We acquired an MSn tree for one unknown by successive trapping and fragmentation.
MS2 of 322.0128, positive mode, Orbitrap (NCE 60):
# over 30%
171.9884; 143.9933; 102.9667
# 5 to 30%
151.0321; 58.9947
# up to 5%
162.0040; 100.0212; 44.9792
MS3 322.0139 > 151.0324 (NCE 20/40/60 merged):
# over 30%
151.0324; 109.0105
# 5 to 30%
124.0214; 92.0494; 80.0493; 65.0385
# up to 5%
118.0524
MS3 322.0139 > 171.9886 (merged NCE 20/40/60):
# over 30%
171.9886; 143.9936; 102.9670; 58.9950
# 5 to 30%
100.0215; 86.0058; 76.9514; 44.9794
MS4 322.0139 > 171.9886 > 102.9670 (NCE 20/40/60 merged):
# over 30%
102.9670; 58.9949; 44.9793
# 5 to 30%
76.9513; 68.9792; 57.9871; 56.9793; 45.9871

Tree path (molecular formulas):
C13H12N3OS3+ -(C6H5NOS2)-> C7H7N2S+
C13H12N3OS3+ -(C7H6N2S)-> C6H6NOS2+
How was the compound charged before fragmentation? [M+H]+. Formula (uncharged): C13H11N3OS3. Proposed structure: Cc1csc(SCC(=O)Nc2nc3ccccc3s2)n1. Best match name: N-(1,3-benzothiazol-2-yl)-2-[(4-methyl-1,3-thiazol-2-yl)sulfanyl]acetamide.
